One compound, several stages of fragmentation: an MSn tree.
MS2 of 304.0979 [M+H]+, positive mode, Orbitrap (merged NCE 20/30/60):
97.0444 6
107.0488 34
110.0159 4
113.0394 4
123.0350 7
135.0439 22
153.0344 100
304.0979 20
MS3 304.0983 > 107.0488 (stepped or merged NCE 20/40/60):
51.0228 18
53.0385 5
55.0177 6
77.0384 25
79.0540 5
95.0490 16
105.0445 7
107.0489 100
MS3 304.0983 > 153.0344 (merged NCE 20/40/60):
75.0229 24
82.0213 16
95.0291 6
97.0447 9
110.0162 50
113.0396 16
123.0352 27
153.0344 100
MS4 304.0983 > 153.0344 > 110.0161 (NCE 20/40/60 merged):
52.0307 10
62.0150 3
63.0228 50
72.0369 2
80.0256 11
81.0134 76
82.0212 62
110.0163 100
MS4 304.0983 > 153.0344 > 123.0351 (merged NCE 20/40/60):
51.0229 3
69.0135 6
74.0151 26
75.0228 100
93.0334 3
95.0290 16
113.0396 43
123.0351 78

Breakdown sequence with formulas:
C16H15FNO4+ -(C9H8FNO3)-> C7H7O+
C16H15FNO4+ -(C8H9NO2)-> C8H6FO2+ -(C2H3O)-> C6H3FO+
{"formula": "C16H14FNO4", "smiles": "COc1ccc(F)cc1C(=O)NCc1ccc(C(=O)O)cc1"}
